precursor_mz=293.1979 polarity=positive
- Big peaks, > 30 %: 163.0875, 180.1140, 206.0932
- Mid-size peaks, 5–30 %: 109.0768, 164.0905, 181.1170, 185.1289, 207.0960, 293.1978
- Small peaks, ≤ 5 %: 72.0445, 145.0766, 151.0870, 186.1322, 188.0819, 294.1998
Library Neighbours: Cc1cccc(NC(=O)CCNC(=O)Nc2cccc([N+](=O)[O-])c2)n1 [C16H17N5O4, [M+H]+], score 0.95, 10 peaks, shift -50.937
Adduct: [M+H]+
Formula: C15H24N4O2
Smiles: Cc1ccc(NC(=O)CCNC(=O)NC(C)C(C)C)nc1
Instrument: Bruker timsTOF Pro 2
Collision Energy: 20 eV
Ccs: 174.9
